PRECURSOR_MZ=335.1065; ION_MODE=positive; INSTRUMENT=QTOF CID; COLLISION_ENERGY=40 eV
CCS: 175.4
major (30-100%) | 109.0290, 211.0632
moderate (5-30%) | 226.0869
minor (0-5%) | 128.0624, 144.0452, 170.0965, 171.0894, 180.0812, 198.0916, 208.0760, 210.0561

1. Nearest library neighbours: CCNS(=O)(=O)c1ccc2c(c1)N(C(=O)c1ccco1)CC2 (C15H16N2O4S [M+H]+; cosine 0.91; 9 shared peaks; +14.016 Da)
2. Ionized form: [M+H]+
3. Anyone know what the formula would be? C16H18N2O4S
4. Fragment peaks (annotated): 226.0869 C14H12NO2+; 211.0632 C13H9NO2+; 109.0290 C6H5O2+
5. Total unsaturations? 9
6. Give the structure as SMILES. CCNS(=O)(=O)c1ccc2c(c1)N(C(=O)c1occc1C)CC2
